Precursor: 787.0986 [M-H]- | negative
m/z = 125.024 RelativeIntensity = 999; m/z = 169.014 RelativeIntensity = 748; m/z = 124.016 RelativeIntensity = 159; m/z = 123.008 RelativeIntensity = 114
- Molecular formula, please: C34H28O22
- Number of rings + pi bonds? 21
- NP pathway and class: Shikimates and Phenylpropanoids; Phenolic acids (C6-C1); Gallotannins
- Substance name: 1,2,4,6-tetragalloylglucose
- Structure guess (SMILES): O=C(OCC1OC(OC(=O)c2cc(O)c(O)c(O)c2)C(OC(=O)c2cc(O)c(O)c(O)c2)C(O)C1OC(=O)c1cc(O)c(O)c(O)c1)c1cc(O)c(O)c(O)c1
- Organism(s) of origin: Punica granatum, Phyllanthus niruri, Phyllanthus emblica
- Instrument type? Orbitrap ID-X
- Energy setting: NCE 60
